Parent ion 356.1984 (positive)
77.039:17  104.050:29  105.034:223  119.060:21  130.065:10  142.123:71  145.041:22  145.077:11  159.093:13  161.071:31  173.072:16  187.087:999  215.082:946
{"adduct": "[M+H-H2O]+", "neutral_mass": "373.2002", "formula": "C20H27N3O4", "groups": "amide; benzene ring; pyrrolidine", "smiles": "CN(C)C(=O)C1CCC(CNC(=O)C2CCCN2C(=O)c2ccccc2)O1", "instrument": "Bruker timsTOF Pro 2", "collision_energy": "40 eV", "ccs": "191.8"}
